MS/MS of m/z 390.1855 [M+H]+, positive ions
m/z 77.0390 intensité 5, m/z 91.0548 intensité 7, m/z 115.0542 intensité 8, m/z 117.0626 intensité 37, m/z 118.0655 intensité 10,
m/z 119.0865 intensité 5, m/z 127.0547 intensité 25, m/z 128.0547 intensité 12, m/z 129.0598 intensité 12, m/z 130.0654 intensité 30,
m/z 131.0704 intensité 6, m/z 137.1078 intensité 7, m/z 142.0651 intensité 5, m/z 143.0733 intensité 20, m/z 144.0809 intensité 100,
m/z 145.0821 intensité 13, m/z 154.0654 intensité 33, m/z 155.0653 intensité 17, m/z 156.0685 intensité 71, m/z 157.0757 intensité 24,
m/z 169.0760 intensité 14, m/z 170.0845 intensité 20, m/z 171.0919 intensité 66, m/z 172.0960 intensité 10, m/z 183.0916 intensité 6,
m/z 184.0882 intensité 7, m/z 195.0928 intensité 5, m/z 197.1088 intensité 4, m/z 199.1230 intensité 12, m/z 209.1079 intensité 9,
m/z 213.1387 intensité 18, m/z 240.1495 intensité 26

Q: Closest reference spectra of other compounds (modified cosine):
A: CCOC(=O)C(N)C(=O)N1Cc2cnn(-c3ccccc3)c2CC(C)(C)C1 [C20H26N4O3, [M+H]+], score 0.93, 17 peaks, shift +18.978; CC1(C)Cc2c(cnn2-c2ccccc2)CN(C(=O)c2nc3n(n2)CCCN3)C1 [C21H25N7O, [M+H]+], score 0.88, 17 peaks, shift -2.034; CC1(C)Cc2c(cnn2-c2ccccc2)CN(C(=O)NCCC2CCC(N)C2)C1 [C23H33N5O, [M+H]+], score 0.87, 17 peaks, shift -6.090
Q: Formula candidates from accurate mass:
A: C17H28FN3O4S (-0.6 ppm), C20H27N3O3S (+2.3 ppm), C16H27N3O8 (-4.1 ppm), C14H32NO9P (-8.3 ppm); 88 CHNOPSFCl formulas within 10 ppm
Q: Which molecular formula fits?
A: C20H27N3O3S
Q: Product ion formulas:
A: 171.0919 C11H11N2+; 154.0654 C11H8N+; 130.0654 C9H8N+
Q: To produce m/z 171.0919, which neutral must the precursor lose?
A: C9H17NO3S
Q: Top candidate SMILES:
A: CC(CS(C)(=O)=O)C(=O)N1Cc2cnn(-c3ccccc3)c2CC(C)(C)C1
Q: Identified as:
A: 1-{7,7-dimethyl-1-phenyl-1H,4H,5H,6H,7H,8H-pyrazolo[4,3-c]azepin-5-yl}-3-methanesulfonyl-2-methylpropan-1-one
Q: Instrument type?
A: Bruker timsTOF Pro 2
Q: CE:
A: 60 eV
Q: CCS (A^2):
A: 186.8
